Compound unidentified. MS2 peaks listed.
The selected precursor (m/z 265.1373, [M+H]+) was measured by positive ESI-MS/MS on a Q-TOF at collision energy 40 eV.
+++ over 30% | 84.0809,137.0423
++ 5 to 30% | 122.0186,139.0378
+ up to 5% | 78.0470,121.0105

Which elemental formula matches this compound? C14H20N2OS
Propose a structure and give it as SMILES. CSc1ccc(CNC(=O)C2CCCCN2)cc1
